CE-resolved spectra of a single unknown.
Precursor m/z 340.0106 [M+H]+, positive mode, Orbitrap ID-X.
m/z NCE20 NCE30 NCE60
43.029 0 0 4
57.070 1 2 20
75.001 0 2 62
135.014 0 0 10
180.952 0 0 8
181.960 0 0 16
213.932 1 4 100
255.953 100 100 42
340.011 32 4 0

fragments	255.953 C8H7BrN3S+, 57.070 C4H9+
formula	C13H14BrN3OS
smiles	CC(C)CC(=O)Nc1nc(-c2ccc(Br)cc2)ns1
